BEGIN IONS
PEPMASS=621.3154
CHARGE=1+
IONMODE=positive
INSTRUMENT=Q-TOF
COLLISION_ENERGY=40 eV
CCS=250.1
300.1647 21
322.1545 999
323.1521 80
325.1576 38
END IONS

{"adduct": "[2M+Na]+", "formula": "C17H21N3O2"}
